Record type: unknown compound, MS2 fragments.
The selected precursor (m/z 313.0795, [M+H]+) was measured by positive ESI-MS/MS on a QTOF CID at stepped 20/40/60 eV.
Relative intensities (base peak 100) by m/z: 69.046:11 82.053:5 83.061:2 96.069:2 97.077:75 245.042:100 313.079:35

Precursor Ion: C12H17N4O2S2+
Fragments: 245.042 C9H13N2O2S2+; 97.077 C5H9N2+; 82.053 C4H6N2+; 69.046 C3H5N2+
Formula: C12H16N4O2S2
Groups: tertiary amine, sulfonamide, piperazine, thiophene, imidazole
Smiles: [nH]1ccnc1C1CN(S(=O)(=O)c2cccs2)CCN1C
